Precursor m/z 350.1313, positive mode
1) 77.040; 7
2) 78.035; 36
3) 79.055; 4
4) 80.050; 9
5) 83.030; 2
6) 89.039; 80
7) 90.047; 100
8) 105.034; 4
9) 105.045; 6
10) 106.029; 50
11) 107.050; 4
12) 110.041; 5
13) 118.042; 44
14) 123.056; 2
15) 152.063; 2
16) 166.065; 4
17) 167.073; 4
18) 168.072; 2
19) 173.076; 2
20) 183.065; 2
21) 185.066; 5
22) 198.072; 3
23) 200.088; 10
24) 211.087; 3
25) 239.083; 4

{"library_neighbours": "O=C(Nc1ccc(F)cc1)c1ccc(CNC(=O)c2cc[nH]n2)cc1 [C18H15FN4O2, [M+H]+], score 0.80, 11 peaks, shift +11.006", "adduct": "[M+H]+", "neutral_mass": "349.1227", "formula": "C20H16FN3O2", "smiles": "c1(NC(=O)c2ccc(CNC(=O)c3ccncc3)cc2)ccc(F)cc1", "instrument": "Bruker timsTOF Pro 2", "collision_energy": "60 eV"}
